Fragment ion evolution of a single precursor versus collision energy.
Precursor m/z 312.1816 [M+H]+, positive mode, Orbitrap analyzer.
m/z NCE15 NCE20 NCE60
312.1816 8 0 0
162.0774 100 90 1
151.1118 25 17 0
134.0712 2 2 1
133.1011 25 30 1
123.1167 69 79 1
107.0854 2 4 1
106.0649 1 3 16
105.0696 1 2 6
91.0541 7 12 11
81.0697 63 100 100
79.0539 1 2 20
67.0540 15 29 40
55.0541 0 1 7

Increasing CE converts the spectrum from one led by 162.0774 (C7H8N5+) to one led by 81.0697 (C6H9+).
Q: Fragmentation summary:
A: 162.0774 C7H8N5+, 151.1118 C10H15O+, 133.1011 C10H13+, 123.1167 C9H15+, 106.0649 C7H8N+, 91.0541 C7H7+, 81.0697 C6H9+, 79.0539 C6H7+
Q: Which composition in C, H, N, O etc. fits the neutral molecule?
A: C17H21N5O
Q: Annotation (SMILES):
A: O=C(Nc1ccccc1-c1nn[nH]n1)C1CCC(C2CC2)CC1
